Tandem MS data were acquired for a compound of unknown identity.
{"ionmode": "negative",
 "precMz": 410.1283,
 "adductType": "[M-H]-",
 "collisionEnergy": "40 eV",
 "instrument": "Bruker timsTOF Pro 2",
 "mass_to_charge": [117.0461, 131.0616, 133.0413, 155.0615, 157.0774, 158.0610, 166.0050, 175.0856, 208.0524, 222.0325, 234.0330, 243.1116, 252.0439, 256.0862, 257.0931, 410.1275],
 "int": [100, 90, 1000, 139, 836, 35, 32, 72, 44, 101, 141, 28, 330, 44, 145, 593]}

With [M-H]- as the ion type, we get M = 410.1283 + 1.0073 = 411.1356.
161 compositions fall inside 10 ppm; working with C22H22ClN3O3 (+1.5 ppm; RDBE 13).
Taking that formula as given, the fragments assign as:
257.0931 C14H13N2O3-, loss of C8H8ClN
234.0330 C12H9ClNO2-, loss of C10H12N2O
157.0774 C10H9N2-, loss of C12H12ClNO3
155.0615 C10H7N2-, loss of C12H14ClNO3
133.0413 C7H5N2O-, loss of C15H16ClNO2
Substructures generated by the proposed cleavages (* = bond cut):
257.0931 *C(=O)CC(*)C(=O)Nc1ccccc1N1CCCC1=O
234.0330 *C(=O)C1CC(=O)N(Cc2ccccc2Cl)C1
Pretty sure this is 1-[(2-chlorophenyl)methyl]-5-oxo-N-[2-(2-oxopyrrolidin-1-yl)phenyl]pyrrolidine-3-carboxamide, C22H22ClN3O3, SMILES O=C(Nc1ccccc1N1CCCC1=O)C1CC(=O)N(Cc2ccccc2Cl)C1.
